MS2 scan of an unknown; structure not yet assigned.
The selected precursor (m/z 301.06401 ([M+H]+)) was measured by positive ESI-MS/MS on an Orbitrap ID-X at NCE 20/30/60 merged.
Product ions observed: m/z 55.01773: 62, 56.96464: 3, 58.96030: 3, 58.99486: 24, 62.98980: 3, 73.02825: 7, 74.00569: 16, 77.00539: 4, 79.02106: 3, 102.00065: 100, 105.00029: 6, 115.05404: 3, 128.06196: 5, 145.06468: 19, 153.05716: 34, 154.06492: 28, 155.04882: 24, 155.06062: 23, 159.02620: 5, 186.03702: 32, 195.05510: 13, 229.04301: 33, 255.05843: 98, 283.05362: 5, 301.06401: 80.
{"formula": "C15H12N2O3S", "smiles": "C(CSc1nnc(-c2ccc3ccccc3c2)o1)C(=O)O"}
